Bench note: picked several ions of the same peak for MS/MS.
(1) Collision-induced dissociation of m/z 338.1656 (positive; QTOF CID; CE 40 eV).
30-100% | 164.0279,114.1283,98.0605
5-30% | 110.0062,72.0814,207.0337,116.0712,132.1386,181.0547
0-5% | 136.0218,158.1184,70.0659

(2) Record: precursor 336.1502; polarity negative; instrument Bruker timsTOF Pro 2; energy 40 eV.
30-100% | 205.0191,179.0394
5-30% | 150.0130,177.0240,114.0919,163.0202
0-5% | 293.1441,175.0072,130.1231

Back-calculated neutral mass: 337.1583 from 338.1656 as [M+H]+; 337.1575 from 336.1502 as [M-H]-.
- Which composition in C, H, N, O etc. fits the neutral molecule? C15H23N5O2S
- Annotated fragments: from the [M-H]- precursor, 205.0191 C8H5N4OS-; 179.0394 C7H7N4S-; 177.0240 C7H5N4S-; 150.0130 C6H4N3S-; 114.0919 C6H12NO-
- Enter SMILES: CC(C)N(CC(C)(C)O)C(=O)NCc1nc(-c2cccs2)n[nH]1
